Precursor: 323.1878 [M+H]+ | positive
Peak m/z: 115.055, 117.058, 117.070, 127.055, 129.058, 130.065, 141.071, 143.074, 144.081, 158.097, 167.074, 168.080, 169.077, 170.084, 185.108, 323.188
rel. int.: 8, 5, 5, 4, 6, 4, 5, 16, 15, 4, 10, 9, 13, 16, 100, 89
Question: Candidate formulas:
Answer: C9H23FN10S (-2.1 ppm), C19H22N4O (+3.6 ppm), C9H20F2N10O (+4.8 ppm), C11H26N6O3S (+5.6 ppm), C18H26O5 (+7.8 ppm); 23 CHNOPSFCl formulas within 10 ppm
Question: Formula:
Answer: C19H22N4O
Question: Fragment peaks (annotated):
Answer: 185.108 C12H13N2+, 170.084 C11H10N2+, 169.077 C11H9N2+, 168.080 C12H10N+, 167.074 C12H9N+, 117.058 C8H7N+
Question: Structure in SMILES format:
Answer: Cc1cc(C)n(-c2ccccc2CNC(=O)C2(C#N)CCCC2)n1
Question: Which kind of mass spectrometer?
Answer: Bruker timsTOF Pro 2
Question: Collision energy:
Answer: stepped 20/40/60 eV
Question: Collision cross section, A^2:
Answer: 179.7
